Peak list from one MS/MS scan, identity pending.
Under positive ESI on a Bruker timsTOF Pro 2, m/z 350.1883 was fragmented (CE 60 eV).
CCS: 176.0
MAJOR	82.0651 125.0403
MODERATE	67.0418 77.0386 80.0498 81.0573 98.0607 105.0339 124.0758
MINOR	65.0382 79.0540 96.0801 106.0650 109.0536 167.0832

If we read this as [M+H]+, the neutral should be 350.1883 - 1.0073 = 349.1810 Da.
Elemental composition C18H24FN3O3 (+2.4 ppm, RDBE 8), picked from 39 formulas within 10 ppm.
Assign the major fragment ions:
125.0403 C7H6FO+, loss of C11H19N3O2
124.0758 C7H10NO+, loss of C11H15FN2O2
105.0339 C7H5O+, loss of C11H20FN3O2
98.0607 C5H8NO+, loss of C13H17FN2O2
82.0651 C5H8N+, loss of C13H17FN2O3
81.0573 C5H7N+, loss of C13H18FN2O3
80.0498 C5H6N+, loss of C13H19FN2O3
77.0386 C6H5+, loss of C12H20FN3O3; phenyl
67.0418 C4H5N+, loss of C14H20FN2O3
Annotation: Cc1noc(C)c1C(C)NC(=O)NCc1ccc(OC(C)C)c(F)c1, C18H24FN3O3
